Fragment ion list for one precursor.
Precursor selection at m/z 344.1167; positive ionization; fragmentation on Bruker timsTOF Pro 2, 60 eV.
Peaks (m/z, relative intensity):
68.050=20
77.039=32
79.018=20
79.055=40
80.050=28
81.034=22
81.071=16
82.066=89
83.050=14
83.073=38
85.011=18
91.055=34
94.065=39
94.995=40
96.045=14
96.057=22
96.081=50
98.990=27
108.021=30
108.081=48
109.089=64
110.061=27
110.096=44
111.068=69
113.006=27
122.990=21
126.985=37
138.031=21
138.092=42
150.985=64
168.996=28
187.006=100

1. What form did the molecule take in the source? [M+H]+
2. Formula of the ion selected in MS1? C15H22NO6S+
3. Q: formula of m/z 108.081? C7H10N+
4. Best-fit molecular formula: C15H21NO6S
5. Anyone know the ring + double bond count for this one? 6
6. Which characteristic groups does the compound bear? carboxylic acid; sulfonamide; piperidine; furan
7. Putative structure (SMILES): Cc1oc(C)c(S(=O)(=O)N2CCCC3(CCOC3)C2)c1C(=O)O
